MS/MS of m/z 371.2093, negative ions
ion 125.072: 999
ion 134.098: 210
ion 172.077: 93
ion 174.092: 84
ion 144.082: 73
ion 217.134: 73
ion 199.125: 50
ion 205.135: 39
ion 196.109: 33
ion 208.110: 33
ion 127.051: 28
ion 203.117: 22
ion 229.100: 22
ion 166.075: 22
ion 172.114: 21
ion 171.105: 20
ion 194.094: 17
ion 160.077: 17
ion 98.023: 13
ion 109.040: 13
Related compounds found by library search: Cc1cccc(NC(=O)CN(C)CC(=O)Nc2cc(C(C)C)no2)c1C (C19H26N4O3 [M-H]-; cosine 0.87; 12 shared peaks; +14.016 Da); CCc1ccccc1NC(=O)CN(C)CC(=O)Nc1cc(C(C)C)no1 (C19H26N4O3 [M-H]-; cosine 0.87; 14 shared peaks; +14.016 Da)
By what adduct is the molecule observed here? [M-H]-
Neutral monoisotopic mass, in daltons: 372.2161
Formula: C20H28N4O3
Give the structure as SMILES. N(C(=O)CN(C)CC(=O)Nc1cc(C(C)C)no1)c1c(C)cc(C)cc1C
Instrument: Bruker timsTOF Pro 2
Collision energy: 40 eV
Collision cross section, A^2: 198.2
